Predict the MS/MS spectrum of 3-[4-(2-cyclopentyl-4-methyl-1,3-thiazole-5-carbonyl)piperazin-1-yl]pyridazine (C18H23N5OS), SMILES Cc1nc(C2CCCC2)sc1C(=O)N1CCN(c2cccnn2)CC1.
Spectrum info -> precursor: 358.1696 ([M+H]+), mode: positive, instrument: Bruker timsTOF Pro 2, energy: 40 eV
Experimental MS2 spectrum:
mz|Int.
196.059|6
194.064|100
168.066|4
166.069|55
98.006|3
